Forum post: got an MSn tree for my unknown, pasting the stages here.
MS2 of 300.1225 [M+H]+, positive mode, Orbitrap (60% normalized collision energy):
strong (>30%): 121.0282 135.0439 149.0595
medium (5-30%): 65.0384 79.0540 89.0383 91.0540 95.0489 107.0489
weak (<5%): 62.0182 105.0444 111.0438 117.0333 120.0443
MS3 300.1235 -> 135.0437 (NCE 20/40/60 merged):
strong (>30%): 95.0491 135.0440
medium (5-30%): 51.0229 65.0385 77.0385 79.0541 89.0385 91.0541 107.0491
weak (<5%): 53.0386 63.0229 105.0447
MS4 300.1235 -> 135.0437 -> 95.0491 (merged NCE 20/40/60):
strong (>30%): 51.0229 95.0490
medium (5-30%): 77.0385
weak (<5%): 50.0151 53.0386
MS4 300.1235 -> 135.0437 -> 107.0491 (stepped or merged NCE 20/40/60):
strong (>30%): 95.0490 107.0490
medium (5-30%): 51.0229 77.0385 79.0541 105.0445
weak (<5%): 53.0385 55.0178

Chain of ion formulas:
C17H18NO4+ -(C9H11NO2)-> C8H7O2+ -(C2O)-> C6H7O+
C17H18NO4+ -(C9H11NO2)-> C8H7O2+ -(CO)-> C7H7O+
Q: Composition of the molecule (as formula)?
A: C17H17NO4
Q: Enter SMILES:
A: CCOc1ccc(C(=O)NCc2cccc(C(=O)O)c2)cc1
